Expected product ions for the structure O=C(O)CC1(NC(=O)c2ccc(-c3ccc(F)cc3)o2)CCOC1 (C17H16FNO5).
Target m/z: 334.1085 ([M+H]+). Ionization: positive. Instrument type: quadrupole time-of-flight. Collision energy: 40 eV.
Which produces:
big peaks | 133.046; 189.035
mid-size peaks | 129.056; 206.062; 274.088
small peaks | 83.050; 111.045; 135.062; 163.057; 173.077; 201.072; 228.083
